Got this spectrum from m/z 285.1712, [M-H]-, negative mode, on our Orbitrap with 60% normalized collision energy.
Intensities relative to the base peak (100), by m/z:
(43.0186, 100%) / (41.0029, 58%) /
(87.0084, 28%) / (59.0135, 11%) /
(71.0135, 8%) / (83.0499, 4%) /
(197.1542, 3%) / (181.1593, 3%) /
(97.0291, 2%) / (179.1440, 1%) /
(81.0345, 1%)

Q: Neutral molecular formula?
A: C15H26O5
Q: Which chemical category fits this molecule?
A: Lipids and lipid-like molecules > Fatty Acyls > Fatty acids and conjugates
Q: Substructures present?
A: carboxylic acid, alcohol
Q: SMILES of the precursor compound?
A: CCCCCC=CCCCC(C(=O)O)C(O)CC(=O)O
